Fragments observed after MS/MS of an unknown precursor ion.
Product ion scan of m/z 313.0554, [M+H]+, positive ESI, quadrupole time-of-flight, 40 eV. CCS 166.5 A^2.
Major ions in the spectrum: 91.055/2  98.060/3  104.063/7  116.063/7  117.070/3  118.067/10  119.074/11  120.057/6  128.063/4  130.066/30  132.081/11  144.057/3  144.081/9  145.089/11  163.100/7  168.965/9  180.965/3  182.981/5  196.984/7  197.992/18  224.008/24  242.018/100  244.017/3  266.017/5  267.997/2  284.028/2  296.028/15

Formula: C13H17BrN2O2
Smiles: NCCC(=O)N1CCOC(c2ccccc2Br)C1
